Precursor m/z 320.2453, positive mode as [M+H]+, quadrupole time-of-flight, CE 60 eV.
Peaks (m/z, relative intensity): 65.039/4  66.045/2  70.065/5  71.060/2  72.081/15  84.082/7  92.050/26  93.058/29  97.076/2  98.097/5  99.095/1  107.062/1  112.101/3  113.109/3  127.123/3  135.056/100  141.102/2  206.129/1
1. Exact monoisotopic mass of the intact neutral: 319.2372
2. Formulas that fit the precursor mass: C14H30FN5O2 (-1.0 ppm), C17H29N5O (+2.5 ppm), C15H34N3O2P (-2.6 ppm), C16H34ClN3O (-3.2 ppm); 7 CHNOPSFCl formulas within 10 ppm
3. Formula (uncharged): C17H29N5O
4. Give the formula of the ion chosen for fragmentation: C17H30N5O+
5. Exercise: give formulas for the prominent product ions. 135.056 C7H7N2O+; 93.058 C6H7N+; 92.050 C6H6N+
6. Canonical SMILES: CCN1CCN(CC(C)CNC(=O)NCc2cccnc2)CC1
